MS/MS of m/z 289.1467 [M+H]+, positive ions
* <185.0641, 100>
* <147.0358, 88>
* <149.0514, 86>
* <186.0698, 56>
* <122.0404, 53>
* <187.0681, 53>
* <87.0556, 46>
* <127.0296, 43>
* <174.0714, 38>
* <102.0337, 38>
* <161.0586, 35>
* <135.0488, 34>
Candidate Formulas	C15H17FN4O (+2.7 ppm), C11H22F2O6 (+3.4 ppm), C11H23ClF2N2O2 (-7.6 ppm); 22 CHNOPSFCl formulas within 10 ppm
Formula	C15H17FN4O
Fragments	187.0681 C11H8FN2+; 185.0641 C12H8FN+; 149.0514 C8H6FN2+; 147.0358 C8H4FN2+; 122.0404 C7H5FN+
Smiles	Fc1cccc(N2CCC(N3CCNC3=O)CC2)c1C#N
Instrument	Bruker timsTOF Pro 2
Collision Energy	60 eV
Ccs	160.3
